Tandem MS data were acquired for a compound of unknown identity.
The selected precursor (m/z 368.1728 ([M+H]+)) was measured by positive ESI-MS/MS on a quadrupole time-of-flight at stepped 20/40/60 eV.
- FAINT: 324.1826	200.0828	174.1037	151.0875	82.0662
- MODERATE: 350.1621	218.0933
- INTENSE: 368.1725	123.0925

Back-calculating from [M+H]+, 368.1728 - 1.0073 yields a neutral mass of 367.1655 Da.
With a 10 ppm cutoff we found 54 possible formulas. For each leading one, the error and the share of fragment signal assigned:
C16H22FN5O4 -0.2 ppm, 100%
C17H26N3O4P -1.6 ppm, 100%
C19H21N5O3 +3.0 ppm, 100%
C13H22N9O2P +5.8 ppm, 100%
C16H25N5O3S -6.2 ppm, 100%
Result: C19H21N5O3 (+3.0 ppm, RDBE 12). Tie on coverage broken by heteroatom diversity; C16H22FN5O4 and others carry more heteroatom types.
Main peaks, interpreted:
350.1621 C19H20N5O2+, loss of water (H2O)
218.0933 C11H12N3O2+, loss of C8H10N2O
151.0875 C8H11N2O+, loss of C11H11N3O2
123.0925 C7H11N2+, loss of C12H11N3O3
Explained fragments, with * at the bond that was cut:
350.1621 *C(=O)c1cnn(-c2cccc(NC(=O)Cc3c(C)nn(C)c3C)c2)c1C
218.0933 *Nc1cccc(-n2ncc(C(=O)O)c2C)c1
151.0875 *C(=O)Cc1c(C)nn(C)c1C
123.0925 *Cc1c(C)nn(C)c1C
Annotated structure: 5-methyl-1-{3-[2-(1,3,5-trimethyl-1H-pyrazol-4-yl)acetamido]phenyl}-1H-pyrazole-4-carboxylic acid (C19H21N5O3), Cc1nn(C)c(C)c1CC(=O)Nc1cccc(-n2ncc(C(=O)O)c2C)c1
